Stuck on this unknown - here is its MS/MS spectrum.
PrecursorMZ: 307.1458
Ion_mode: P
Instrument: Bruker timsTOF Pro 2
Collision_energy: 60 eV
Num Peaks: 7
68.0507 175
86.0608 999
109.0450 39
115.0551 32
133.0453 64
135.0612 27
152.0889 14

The [M+H]+ assignment implies a neutral mass of 307.1458 - 1.0073 = 306.1385 Da.
32 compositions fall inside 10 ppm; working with C16H19FN2O3 (+1.8 ppm; RDBE 8).
Sub-formulas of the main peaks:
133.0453 C9H6F+, loss of C7H14N2O3
109.0450 C7H6F+, loss of C9H14N2O3; fluorobenzyl
86.0608 C4H8NO+, loss of C12H12FNO2
68.0507 C4H6N+, loss of C12H14FNO3
Correct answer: CC(=O)N1CC(O)CC1C(=O)NC1(c2ccccc2F)CC1 with formula C16H19FN2O3
